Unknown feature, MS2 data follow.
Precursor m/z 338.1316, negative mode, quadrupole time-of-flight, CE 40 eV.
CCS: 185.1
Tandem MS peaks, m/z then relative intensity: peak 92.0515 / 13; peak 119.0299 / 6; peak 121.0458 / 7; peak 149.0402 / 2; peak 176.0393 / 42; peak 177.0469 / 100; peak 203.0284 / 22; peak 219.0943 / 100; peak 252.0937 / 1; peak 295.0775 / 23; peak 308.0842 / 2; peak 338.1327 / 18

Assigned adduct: [M-H]-. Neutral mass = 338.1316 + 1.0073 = 339.1389 Da.
Elemental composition C19H18FN3O2 (+1.7 ppm, RDBE 12), picked from 50 formulas within 10 ppm.
Observed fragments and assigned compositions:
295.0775 C16H10FN3O2-, loss of C3H7
219.0943 C12H12FN2O-, loss of C7H5NO
177.0469 C9H6FN2O-, loss of C10H11NO
176.0393 C9H5FN2O-, loss of C10H12NO
For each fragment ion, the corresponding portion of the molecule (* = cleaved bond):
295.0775 *n1[nH]c(-c2ccc(F)cc2)c(C(=O)Nc2ccccc2)c1=O
219.0943 *c1c(-c2ccc(F)cc2)[nH]n(C(C)C)c1=O
177.0469 *c1c(-c2ccc(F)cc2)[nH]n(*)c1=O
176.0393 *c1c(-c2ccc(F)cc2)[nH]n(*)c1=O
The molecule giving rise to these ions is CC(C)n1[nH]c(-c2ccc(F)cc2)c(C(=O)Nc2ccccc2)c1=O (C19H18FN3O2).
